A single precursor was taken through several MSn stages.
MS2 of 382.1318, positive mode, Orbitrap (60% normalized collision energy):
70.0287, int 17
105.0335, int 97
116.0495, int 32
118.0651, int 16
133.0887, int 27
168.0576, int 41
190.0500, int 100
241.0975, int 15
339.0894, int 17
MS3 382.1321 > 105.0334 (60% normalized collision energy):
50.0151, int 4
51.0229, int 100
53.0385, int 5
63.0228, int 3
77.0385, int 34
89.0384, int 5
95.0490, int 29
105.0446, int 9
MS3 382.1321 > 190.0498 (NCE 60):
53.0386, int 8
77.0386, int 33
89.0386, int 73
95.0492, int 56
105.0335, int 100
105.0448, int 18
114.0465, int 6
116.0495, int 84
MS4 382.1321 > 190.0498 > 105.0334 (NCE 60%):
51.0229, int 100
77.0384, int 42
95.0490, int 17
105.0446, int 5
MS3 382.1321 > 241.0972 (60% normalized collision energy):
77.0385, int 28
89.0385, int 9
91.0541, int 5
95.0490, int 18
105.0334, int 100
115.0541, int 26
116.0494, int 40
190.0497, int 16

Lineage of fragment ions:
C21H21ClN3O2+ -(C7H8ClN)-> C14H13N2O2+
Which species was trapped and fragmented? [M+H]+
Q: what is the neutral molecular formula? C21H20ClN3O2
SMILES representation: Cc1ccc(Cl)cc1N1CCN(C(=O)c2cc(-c3ccccc3)on2)CC1
